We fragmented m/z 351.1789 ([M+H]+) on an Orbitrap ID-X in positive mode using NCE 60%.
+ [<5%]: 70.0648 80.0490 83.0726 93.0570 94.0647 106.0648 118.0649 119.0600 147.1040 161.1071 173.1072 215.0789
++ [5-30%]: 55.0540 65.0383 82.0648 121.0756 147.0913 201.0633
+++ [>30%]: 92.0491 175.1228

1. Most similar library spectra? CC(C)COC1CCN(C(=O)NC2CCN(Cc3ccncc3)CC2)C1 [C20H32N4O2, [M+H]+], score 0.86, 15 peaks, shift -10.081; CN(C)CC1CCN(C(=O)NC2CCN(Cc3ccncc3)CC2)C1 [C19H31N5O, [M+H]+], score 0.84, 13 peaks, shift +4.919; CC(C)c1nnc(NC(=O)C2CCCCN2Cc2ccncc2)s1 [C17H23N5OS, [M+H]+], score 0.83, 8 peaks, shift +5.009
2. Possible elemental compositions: C8H19F5N10 (+0.5 ppm), C18H21F3N4 (-0.6 ppm), C13H27FN6S2 (-1.8 ppm), C9H24F2N6O6 (-2.6 ppm), C15H22F4N4O (-3.9 ppm); 21 CHNOPSFCl formulas within 5 ppm
3. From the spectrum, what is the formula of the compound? C18H21F3N4
4. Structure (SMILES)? CN(c1ncccc1C(F)(F)F)C1CCCN(Cc2ccncc2)C1
5. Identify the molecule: N-methyl-N-{1-[(pyridin-4-yl)methyl]piperidin-3-yl}-3-(trifluoromethyl)pyridin-2-amine
